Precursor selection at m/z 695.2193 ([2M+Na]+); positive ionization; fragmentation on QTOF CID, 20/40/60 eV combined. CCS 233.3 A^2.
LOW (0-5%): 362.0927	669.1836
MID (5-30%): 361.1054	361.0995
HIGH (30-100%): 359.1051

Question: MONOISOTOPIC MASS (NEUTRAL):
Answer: 336.1153
Question: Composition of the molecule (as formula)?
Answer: C16H18ClFN4O
